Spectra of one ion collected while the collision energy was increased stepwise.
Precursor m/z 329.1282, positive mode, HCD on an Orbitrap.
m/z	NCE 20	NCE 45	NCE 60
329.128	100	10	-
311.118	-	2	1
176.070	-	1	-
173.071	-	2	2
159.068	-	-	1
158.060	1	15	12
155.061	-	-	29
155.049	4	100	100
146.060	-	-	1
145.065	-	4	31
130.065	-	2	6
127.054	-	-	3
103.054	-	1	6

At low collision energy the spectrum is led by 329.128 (C21H17N2O2+); at high energy, 155.049 (C11H7O+) takes over.
1. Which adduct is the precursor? [M+H]+
2. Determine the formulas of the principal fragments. 158.060 C10H8NO+; 155.061 C10H7N2+; 155.049 C11H7O+
3. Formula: C21H16N2O2
4. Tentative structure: O=C(NCc1cncc(-c2ccco2)c1)c1cccc2ccccc12
